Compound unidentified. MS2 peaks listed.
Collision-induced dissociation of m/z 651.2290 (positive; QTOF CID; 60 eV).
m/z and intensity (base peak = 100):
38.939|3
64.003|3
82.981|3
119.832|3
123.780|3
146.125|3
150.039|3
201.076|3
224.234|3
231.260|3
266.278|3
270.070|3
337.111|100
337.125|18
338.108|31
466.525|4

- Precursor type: [2M+Na]+
- Exact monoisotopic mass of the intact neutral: 314.1201
- What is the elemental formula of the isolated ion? C32H36N8NaO2S2+
- What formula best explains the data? C16H18N4OS
- Hydrogen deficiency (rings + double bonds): 10
- Which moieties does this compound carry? amide; benzene ring; imidazole; thiazole
- Structural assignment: CCn1c(NC(=O)c2nc(C)sc2C)nc2cc(C)ccc21
